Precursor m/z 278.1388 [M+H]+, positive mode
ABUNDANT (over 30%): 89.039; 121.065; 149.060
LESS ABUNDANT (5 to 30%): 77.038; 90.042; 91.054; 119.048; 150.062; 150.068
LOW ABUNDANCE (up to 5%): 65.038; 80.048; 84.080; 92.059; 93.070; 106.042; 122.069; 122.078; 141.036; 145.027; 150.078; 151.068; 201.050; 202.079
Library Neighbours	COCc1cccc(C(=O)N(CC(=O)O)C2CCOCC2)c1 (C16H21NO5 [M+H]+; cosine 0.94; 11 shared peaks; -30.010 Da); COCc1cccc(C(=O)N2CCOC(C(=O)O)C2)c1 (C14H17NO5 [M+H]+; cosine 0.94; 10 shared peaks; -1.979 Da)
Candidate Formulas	C15H19NO4 (+0.4 ppm), C8H19N7O2S (-2.1 ppm), C12H20FNO5 (-3.7 ppm), C16H15N5 (-4.4 ppm), C13H18F3NO2 (+9.2 ppm); 15 CHNOPSFCl formulas within 10 ppm
Formula	C15H19NO4
Fragments	149.060 C9H9O2+, 121.065 C8H9O+, 119.048 C8H7O+, 91.054 C7H7+, 89.039 C7H5+
Smiles	COCc1cccc(C(=O)N(C2CC2)C(C)C(=O)O)c1
Name	2-{N-cyclopropyl-1-[3-(methoxymethyl)phenyl]formamido}propanoic acid
Instrument	Bruker timsTOF Pro 2
Collision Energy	40 eV
Ccs	162.5
